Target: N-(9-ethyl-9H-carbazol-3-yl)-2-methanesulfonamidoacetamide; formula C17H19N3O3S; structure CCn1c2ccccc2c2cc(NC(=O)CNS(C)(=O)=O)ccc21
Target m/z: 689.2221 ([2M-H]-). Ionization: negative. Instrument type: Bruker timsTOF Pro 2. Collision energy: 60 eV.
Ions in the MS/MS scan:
[266.1298 [100] C16H16N3O-; 78.9855 [10] CH3O2S-; 133.9912 [9] C3H4NO3S-]
CCS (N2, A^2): 250.4
